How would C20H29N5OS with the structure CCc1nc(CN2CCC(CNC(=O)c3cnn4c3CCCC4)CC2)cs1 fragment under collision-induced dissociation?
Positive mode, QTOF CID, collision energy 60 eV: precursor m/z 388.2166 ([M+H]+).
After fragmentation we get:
strong (>30%): 149.0714
medium (5-30%): 70.9953 121.0399 126.0377
weak (<5%): 94.0654 121.0761
